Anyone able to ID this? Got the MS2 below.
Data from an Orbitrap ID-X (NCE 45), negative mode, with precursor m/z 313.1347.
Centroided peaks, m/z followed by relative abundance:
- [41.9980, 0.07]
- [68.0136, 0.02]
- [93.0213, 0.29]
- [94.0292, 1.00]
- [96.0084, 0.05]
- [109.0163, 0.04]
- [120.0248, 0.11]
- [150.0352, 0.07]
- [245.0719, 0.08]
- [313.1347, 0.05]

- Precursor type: [M-H]-
- So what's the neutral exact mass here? 314.1431
- Precursor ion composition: C18H18FN2O2-
- What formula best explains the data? C18H19FN2O2
- Equivalents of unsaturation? 10
- Resolved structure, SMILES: O=C(NCc1ccc(F)cc1)c1ccnc(OC2CCCC2)c1
